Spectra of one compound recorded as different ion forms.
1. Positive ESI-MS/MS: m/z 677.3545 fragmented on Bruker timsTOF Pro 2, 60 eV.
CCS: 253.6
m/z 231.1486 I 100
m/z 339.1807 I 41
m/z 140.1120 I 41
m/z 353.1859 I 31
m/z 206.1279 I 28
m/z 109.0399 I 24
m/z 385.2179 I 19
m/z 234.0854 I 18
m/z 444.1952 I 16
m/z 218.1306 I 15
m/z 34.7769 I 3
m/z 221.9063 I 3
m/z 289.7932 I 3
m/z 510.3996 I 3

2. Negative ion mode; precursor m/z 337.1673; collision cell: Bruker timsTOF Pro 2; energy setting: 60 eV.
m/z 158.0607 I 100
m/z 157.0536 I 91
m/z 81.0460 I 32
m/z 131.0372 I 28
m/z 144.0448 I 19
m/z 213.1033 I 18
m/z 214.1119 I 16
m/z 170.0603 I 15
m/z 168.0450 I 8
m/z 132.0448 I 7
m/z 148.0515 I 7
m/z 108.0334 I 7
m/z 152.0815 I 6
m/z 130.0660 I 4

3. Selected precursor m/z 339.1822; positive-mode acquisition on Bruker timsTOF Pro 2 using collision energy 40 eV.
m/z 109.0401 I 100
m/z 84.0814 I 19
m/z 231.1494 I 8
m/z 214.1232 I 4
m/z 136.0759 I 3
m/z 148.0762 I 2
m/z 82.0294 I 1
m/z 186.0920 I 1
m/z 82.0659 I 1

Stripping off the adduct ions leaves 338.1736 from 677.3545 as [2M+H]+; 338.1746 from 337.1673 as [M-H]-; 338.1749 from 339.1822 as [M+H]+.
Determine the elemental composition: C19H22N4O2. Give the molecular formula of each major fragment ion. from the [2M+H]+ precursor, 339.1807 C19H23N4O2+, 231.1486 C14H19N2O+, 109.0399 C5H5N2O+. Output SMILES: c1(C2CCN(C(=O)c3cn[nH]c3C)CC2)c[nH]c2ccc(OC)cc12.
